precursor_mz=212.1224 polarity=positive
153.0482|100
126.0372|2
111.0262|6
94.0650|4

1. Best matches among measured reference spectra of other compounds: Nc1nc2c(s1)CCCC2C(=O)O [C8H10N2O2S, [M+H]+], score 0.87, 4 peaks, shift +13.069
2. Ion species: [M+H]+
3. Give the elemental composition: C10H17N3S
4. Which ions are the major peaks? 153.0482 C7H9N2S+
5. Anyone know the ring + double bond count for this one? 4
6. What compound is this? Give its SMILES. CCCNC1CCc2nc(N)sc2C1
7. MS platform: Orbitrap ID-X
8. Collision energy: NCE 30%
